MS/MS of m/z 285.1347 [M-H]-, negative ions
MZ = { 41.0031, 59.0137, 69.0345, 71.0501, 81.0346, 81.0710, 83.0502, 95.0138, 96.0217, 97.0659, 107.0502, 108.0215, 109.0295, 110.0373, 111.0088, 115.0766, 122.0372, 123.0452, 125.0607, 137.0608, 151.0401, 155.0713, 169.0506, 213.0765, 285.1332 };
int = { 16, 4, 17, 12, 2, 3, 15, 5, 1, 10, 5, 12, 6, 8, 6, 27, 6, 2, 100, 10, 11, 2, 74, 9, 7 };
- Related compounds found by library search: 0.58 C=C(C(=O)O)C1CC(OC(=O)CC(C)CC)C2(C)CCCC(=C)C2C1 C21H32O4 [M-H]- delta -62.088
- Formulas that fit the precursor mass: C10H19ClN8 (-0.5 ppm), C10H18F4N4O (+1.1 ppm), C14H22O6 (+1.2 ppm), C8H15FN10O (+1.9 ppm), C11H23FO7 (-2.8 ppm); 13 CHNOPSFCl formulas within 5 ppm
- Neutral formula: C14H22O6
- Fragmentation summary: 169.0506 C8H9O4-; 125.0607 C7H9O2-; 115.0766 C6H11O2-
- Proposed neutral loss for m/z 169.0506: C6H12O2
- Candidate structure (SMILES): CCC(C)(C(=O)CC1C(=O)OC(C)(O)C1C)C(=O)OC
- Name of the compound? methyl 2-ethyl-4-[(3R,4R,5S)-5-hydroxy-4,5-dimethyl-2-oxooxolan-3-yl]-2-methyl-3-oxobutanoate
- Reported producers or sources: Curvularia spicifera
- Instrument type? Orbitrap ID-X, MSn scans merged into one pseudo-MS2
- Energy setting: NCE 15/20/40/60 merged
